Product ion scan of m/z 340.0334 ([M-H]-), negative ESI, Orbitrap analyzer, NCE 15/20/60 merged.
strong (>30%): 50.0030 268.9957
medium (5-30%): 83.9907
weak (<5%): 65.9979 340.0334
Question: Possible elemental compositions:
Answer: C14H13ClFN3O2S (+1.7 ppm), C12H12N3O7P (-1.8 ppm), C13H15Cl2F2NO3 (+2.8 ppm), C8H14F3NO8S (+4.3 ppm), C13H16N3O2PS2 (-4.3 ppm); 55 CHNOPSFCl formulas within 5 ppm
Question: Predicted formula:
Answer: C14H13ClFN3O2S
Question: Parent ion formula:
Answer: C14H12ClFN3O2S-
Question: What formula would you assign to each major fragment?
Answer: 268.9957 C11H7ClFN2OS-; 83.9907 C3H2NS-
Question: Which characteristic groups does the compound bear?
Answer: amide; benzene ring; thiazole; aryl fluoride; aryl chloride
Question: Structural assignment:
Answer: CCNC(=O)c1nc(C(=O)NCc2ccc(F)c(Cl)c2)cs1
